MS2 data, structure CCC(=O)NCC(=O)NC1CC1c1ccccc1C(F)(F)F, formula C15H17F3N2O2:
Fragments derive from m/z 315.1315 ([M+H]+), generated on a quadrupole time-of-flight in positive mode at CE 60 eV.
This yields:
165.052 = 100; 115.055 = 59; 162.072 = 54; 145.046 = 52; 164.044 = 48; 116.061 = 44; 133.046 = 25; 142.066 = 25
